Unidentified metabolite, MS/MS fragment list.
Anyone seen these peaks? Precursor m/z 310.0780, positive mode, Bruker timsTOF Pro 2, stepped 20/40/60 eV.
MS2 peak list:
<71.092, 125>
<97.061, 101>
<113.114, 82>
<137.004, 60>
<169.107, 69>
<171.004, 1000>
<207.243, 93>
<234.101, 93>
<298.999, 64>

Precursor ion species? [M+H]+
State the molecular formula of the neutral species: C14H16ClN3OS
Structure, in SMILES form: Cc1[nH]nc(C(=O)NC2CCCc3sc(Cl)cc32)c1C
